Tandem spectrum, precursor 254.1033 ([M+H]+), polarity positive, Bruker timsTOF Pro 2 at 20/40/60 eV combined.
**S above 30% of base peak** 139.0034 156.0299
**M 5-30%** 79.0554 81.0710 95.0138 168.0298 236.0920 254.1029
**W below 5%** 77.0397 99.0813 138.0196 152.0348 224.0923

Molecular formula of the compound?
C12H15NO5
Which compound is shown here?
5-{[2-(oxolan-2-yl)ethyl]carbamoyl}furan-2-carboxylic acid
Write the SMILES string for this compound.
O=C(O)c1ccc(C(=O)NCCC2CCCO2)o1
